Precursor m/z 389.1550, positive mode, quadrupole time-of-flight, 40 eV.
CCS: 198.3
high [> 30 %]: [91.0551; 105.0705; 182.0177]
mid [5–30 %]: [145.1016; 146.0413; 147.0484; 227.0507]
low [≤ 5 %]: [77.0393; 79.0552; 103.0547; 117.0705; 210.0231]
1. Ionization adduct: [M+H]+
2. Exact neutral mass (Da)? 388.1466
3. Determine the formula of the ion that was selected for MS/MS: C20H23ClFN4O+
4. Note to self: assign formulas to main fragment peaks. 227.0507 C9H9ClFN4+; 145.1016 C11H13+; 103.0547 C8H7+
5. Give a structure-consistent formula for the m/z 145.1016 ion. C11H13+
6. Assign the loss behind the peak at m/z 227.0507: C11H14O
7. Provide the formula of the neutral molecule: C20H22ClFN4O
8. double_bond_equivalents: 11
9. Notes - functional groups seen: alcohol, secondary amine, benzene ring, aryl fluoride, aryl chloride
10. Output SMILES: CC(C)(CO)C(NCc1cn(-c2ccc(F)c(Cl)c2)nn1)c1ccccc1
